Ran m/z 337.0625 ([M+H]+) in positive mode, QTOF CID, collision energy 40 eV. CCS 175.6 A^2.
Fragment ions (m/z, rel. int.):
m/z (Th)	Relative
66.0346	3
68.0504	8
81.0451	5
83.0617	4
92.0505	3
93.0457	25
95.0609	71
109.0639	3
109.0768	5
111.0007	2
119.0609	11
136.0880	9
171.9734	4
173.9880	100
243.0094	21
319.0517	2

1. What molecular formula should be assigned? C15H14Cl2N4O
2. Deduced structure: O=C1C(NCc2cncnc2)CCN1c1ccc(Cl)cc1Cl
3. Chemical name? 1-(2,4-dichlorophenyl)-3-{[(pyrimidin-5-yl)methyl]amino}pyrrolidin-2-one
